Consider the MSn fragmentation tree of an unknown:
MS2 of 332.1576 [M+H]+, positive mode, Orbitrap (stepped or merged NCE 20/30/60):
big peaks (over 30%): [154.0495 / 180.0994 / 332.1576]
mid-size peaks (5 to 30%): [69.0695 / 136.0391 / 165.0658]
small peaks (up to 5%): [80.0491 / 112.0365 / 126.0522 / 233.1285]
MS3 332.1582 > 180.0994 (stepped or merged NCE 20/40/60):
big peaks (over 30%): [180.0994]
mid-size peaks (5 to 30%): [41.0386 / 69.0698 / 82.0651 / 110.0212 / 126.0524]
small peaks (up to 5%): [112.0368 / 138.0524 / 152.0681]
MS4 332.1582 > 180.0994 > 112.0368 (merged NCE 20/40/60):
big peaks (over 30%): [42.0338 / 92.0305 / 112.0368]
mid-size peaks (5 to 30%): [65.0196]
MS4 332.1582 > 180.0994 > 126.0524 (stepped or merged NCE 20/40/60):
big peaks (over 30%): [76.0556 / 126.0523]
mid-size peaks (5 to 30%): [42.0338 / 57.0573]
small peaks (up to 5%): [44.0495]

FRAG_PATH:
C15H21F3N3O2+ -(C7H8N2O2)-> C8H13F3N+ -(C5H8)-> C3H5F3N+
C15H21F3N3O2+ -(C7H8N2O2)-> C8H13F3N+ -(C4H6)-> C4H7F3N+
Molecular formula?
C15H20F3N3O2
Inferred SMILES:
Cn1cccc(C(=O)NCC2CCN(CC(F)(F)F)CC2)c1=O
